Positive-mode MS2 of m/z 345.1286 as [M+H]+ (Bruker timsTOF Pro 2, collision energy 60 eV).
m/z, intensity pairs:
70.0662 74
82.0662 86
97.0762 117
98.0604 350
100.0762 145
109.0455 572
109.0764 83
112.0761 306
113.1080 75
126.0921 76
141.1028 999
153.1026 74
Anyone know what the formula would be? C15H21FN2O4S. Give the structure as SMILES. Cc1cc(F)ccc1S(=O)(=O)N1CCN2CCOCC2(CO)C1.
